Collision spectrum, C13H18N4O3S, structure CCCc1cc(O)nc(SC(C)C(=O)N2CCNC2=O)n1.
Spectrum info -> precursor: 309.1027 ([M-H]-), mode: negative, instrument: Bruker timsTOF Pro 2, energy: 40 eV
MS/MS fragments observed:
tall, above 30% of base peak: 178.098	169.043
medium, 5-30%: 176.084	169.049
short, below 5%: 182.050
